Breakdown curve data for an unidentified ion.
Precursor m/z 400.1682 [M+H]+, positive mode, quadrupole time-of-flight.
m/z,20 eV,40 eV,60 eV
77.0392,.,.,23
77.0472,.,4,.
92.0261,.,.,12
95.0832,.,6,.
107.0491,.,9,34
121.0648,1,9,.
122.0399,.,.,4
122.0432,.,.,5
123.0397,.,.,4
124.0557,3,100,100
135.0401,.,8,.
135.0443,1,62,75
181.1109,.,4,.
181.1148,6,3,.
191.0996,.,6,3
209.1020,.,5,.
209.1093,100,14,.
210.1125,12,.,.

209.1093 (C11H14FN2O+) rules the low-energy spectrum, and 124.0557 (C7H7FN+) rules the high-energy one.
Question: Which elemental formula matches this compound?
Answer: C21H22FN3O4
Question: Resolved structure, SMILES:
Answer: COc1cccc(C(=O)NCC(=O)N(C)C2CCN(c3ccccc3F)C2=O)c1
